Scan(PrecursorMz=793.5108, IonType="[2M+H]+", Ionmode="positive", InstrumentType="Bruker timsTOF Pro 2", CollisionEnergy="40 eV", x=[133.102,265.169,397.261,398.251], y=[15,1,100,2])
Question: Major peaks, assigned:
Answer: 397.261 C23H33N4O2+; 133.102 C10H13+
Question: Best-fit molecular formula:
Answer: C23H32N4O2
Question: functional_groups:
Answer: amide, secondary amine, benzene ring, morpholine, pyrazole
Question: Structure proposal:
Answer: c12c(C(=O)N3CCOCC3)cnn1CCC(CNCc1c(C)cc(C)cc1C)C2
